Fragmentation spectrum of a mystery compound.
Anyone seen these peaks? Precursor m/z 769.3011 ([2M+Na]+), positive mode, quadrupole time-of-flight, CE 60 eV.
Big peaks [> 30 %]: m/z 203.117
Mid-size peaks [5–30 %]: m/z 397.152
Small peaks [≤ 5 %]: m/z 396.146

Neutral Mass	373.1557
Fragments	203.117 C10H16N2NaO+
Formula	C20H24ClN3O2
Rdbe	10
Name	3-(4-chloro-2,3-dihydro-1H-inden-1-yl)-1-[(4-methoxy-3,5-dimethylpyridin-2-yl)methyl]-1-methylurea
Smiles	COc1c(C)cnc(CN(C)C(=O)NC2CCc3c(Cl)cccc32)c1C
